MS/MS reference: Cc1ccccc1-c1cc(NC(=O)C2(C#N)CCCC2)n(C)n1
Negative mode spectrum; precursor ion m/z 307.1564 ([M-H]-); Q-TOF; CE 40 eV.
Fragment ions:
above 30% of base peak: m/z 94.067,92.051
5-30%: m/z 66.036
below 5%: m/z 214.098,307.159
Collision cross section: 183.1
